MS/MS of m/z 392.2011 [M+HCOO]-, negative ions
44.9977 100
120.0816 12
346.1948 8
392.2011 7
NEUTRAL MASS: 347.2031
FORMULA: C19H29N3OS
FRAGMENTS: 346.1948 C19H28N3OS-, 120.0816 C8H10N-
SMILES: Cc1ccc(NC(=O)NCC2CCN(C3CCSC3)CC2)cc1C
INSTRUMENT: Orbitrap ID-X
COLLISION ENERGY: stepped or merged NCE 15/20/60
